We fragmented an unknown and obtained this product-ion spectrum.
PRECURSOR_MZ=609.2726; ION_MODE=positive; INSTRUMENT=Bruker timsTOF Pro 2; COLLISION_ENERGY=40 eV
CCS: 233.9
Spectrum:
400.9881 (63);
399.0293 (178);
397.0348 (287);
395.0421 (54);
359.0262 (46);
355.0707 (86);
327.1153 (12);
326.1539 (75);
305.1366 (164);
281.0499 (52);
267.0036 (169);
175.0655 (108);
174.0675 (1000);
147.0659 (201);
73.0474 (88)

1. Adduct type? [2M+H]+
2. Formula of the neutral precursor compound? C18H16N4O
3. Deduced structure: C#Cc1cccc(CNC(=O)c2cnn3c(C)cc(C)nc23)c1
